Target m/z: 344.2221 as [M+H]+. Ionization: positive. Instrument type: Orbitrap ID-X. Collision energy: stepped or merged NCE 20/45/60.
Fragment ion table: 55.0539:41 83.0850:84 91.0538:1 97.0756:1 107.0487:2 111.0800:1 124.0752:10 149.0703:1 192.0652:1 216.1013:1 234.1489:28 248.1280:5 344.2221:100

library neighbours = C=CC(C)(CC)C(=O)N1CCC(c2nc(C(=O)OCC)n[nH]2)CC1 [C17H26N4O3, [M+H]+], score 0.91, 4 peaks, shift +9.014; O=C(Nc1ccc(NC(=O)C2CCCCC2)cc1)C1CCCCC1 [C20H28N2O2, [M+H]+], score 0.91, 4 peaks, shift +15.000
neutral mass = 343.2147
candidate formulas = C12H31FN5O3P (-0.1 ppm), C21H29NO3 (+0.2 ppm), C13H31ClFN5O2 (-0.6 ppm), C15H30N5O2P (+3.2 ppm), C16H29F4NO2 (+4.0 ppm); 12 CHNOPSFCl formulas within 5 ppm
formula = C21H29NO3
smiles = Cc1cc(OC(=O)C2CCCCC2)ccc1NC(=O)C1CCCCC1
